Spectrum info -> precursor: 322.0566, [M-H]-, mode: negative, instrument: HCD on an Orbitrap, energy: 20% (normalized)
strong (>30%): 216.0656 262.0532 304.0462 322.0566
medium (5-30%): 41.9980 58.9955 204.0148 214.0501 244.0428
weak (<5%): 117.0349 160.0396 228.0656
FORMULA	C15H17NO3S2
FRAGMENTS	304.0462 C15H14NO2S2-; 262.0532 C13H12NO3S-; 216.0656 C12H10NO3-; 214.0501 C12H8NO3-; 58.9955 C2H3S-
NEUTRAL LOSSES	H2O (water) to 304.0462
SMILES	O=C(NCC1(O)CSCCSC1)c1cc2ccccc2o1
